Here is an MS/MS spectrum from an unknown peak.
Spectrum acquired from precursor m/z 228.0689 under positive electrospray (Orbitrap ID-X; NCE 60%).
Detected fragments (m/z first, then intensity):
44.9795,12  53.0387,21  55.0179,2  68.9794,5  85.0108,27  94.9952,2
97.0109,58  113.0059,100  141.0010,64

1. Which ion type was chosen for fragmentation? [M+H]+
2. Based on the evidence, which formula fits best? C10H13NO3S
3. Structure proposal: O=C(O)c1ccc(CN2CCOCC2)s1
